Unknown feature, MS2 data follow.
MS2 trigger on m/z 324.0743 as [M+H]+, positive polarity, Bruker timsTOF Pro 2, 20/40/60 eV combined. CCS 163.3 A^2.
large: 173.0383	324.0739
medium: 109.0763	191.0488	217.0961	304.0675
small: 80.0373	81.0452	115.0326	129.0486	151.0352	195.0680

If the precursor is [M+H]+, then M = 324.0743 - 1.0073 = 323.0670 Da.
Of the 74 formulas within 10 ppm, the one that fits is C10H12F3N5O2S (+2.0 ppm, RDBE 6).
Annotated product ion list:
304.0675 C10H12F2N5O2S+, loss of hydrogen fluoride (FH)
173.0383 C6H9N2O2S+, loss of C4H4F3N3
109.0763 C6H9N2+, loss of C4H4F3N3O2S
Fragment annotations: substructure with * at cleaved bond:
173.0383 *S(=O)(=O)c1cn(CC)c(C)n1
109.0763 *c1cn(CC)c(C)n1
Hence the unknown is FC(F)(F)c1n[nH]cc1NS(=O)(=O)c1cn(CC)c(C)n1, corresponding to C10H12F3N5O2S.
